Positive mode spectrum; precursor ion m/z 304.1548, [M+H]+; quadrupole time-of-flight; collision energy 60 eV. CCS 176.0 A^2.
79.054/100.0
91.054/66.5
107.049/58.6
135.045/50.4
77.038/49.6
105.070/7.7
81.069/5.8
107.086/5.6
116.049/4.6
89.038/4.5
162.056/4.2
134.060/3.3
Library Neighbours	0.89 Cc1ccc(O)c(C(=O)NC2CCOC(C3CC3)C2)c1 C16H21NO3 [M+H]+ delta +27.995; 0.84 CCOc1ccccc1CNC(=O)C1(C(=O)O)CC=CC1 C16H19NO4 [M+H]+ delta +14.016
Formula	C17H21NO4
Diagnostic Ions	91.054 = benzyl/tropylium, 77.038 = phenyl
Smiles	O=C(Cc1ccc(C(=O)O)cc1)NC1CC2CCC(C1)C2O
